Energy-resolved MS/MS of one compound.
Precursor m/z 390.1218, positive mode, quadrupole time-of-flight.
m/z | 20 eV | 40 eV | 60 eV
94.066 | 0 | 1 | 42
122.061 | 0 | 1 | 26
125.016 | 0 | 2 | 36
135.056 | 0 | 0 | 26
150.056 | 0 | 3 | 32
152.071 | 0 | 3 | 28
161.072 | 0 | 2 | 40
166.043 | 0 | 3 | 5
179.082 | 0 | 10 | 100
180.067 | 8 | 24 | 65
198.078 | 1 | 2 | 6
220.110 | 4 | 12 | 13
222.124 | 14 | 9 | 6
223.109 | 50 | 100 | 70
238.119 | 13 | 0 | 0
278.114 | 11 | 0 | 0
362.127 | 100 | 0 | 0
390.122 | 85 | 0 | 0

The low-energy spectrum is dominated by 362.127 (C18H21ClN3O3+), the high-energy spectrum by 179.082 (C9H11N2O2+).
Q: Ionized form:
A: [M+H]+
Q: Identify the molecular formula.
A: C19H20ClN3O4
Q: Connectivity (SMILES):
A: O=C1NCCN(C(=O)c2coc(C3CCOCC3)n2)C1c1ccccc1Cl
